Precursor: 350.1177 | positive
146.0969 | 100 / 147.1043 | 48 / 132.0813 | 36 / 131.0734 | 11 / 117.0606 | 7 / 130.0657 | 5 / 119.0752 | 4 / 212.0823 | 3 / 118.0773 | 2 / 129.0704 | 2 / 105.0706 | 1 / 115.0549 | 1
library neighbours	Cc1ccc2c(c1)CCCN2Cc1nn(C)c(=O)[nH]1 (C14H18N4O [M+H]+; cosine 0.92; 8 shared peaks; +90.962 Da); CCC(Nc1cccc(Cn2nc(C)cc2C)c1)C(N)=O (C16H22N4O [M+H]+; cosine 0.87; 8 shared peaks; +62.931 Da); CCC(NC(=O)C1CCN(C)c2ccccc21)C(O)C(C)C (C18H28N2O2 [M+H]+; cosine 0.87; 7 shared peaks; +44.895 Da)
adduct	[M+H]+
formula	C16H19N3O4S
fragments	147.1043 C10H13N+, 146.0969 C10H12N+, 132.0813 C9H10N+, 131.0734 C9H9N+, 130.0657 C9H8N+
smiles	CCOC(=O)c1cn[nH]c1S(=O)(=O)N1CCCc2cc(C)ccc21
name	ethyl 5-[(6-methyl-1,2,3,4-tetrahydroquinolin-1-yl)sulfonyl]-1H-pyrazole-4-carboxylate
instrument	Bruker timsTOF Pro 2
collision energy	60 eV
ccs	178.9
